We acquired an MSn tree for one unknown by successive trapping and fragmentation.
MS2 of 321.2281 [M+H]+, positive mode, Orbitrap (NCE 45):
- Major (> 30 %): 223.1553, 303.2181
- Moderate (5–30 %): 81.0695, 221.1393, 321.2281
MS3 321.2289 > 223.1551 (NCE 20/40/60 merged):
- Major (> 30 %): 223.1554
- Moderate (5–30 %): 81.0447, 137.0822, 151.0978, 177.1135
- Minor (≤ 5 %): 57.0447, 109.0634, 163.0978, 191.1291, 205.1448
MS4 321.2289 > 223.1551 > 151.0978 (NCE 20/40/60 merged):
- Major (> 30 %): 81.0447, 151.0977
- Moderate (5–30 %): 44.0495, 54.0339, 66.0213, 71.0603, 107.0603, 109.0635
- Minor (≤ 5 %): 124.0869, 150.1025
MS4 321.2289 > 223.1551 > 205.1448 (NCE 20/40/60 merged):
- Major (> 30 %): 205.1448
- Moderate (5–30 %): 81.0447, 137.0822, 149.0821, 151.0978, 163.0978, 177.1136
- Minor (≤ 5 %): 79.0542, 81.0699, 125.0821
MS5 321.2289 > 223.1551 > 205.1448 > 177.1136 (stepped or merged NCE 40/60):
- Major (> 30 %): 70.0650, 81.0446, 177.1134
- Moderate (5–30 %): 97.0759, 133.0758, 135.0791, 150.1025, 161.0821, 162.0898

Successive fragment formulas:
C17H29N4O2+ -(C6H10O)-> C11H19N4O+ -(C4H8O)-> C7H11N4+
C17H29N4O2+ -(C6H10O)-> C11H19N4O+ -(H2O)-> C11H17N4+ -(C2H4)-> C9H13N4+
{"formula": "C17H28N4O2", "smiles": "CN(CC1(O)CCCC1)c1cc(N2CCCC(CO)C2)ncn1"}
